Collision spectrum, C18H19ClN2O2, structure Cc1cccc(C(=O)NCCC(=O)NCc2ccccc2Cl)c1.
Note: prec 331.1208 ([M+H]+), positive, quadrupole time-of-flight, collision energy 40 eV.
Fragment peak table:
mass                 RelativeIntensity
119.050              100
91.054               25
125.016              13
CCS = 183.6
